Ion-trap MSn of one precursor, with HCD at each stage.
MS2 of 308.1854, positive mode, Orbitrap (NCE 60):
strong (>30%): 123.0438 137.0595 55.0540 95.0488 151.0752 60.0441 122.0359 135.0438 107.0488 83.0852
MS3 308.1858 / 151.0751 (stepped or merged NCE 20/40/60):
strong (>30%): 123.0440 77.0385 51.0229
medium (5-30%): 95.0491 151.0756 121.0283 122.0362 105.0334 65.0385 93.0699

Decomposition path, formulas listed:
C17H26NO4+, minus C8H15NO2 gives C9H11O2+
adduct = [M+H]+
formula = C17H25NO4
smiles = OCc1ccc(OCC(=O)NC2CCCCC2)c(OCC)c1
